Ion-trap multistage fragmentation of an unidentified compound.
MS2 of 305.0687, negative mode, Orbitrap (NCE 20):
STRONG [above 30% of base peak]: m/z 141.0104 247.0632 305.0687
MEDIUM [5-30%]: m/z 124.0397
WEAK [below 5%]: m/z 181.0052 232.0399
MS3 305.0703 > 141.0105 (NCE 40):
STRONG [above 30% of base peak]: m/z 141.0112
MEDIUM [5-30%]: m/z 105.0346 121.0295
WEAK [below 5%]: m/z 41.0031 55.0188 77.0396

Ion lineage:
C15H14ClN2O3- -(C8H8N2O2)-> C7H6ClO-
Adduct: [M-H]-
Formula: C15H15ClN2O3
Smiles: COc1ccc(NC(=O)COc2ccc(Cl)cc2C)cn1
